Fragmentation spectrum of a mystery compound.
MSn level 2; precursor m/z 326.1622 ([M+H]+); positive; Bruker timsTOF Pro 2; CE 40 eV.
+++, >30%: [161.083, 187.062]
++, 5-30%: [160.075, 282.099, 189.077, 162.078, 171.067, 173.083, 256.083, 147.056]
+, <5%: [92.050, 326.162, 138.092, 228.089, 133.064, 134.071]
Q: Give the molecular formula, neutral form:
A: C17H19N5O2
Q: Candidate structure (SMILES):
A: CCC(CC)c1cc(C(=O)Nc2cccc(-n3cnnc3)c2)on1
